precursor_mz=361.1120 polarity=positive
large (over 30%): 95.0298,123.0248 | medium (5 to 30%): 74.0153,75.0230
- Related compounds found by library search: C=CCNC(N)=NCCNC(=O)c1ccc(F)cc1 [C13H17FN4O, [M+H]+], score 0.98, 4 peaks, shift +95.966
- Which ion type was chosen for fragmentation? [M+H]+
- Best-fit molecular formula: C19H18ClFN2O2
- Which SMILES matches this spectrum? O=C(Nc1ccc(Cl)cc1)C1CCN(C(=O)c2ccc(F)cc2)CC1
- Which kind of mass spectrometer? Bruker timsTOF Pro 2
- Which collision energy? 60 eV
- Collision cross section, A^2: 188.8
